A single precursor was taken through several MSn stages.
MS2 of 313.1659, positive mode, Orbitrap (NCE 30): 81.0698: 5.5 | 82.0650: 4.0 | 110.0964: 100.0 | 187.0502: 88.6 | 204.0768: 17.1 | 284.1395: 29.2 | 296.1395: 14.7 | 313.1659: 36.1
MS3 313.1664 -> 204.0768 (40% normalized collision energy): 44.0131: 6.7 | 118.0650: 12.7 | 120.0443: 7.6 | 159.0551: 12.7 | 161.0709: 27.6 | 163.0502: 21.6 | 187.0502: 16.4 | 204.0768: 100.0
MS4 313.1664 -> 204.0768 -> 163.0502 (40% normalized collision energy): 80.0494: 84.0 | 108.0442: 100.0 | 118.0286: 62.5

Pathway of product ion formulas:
C17H21N4O2+ -(C7H11N)-> C10H10N3O2+ -(C2H3N)-> C8H7N2O2+
Which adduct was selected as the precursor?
[M+H]+
Neutral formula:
C17H20N4O2
Annotated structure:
Cc1nc2cc(C(=O)NC3CCNC34CCC4)ccc2c(=O)[nH]1
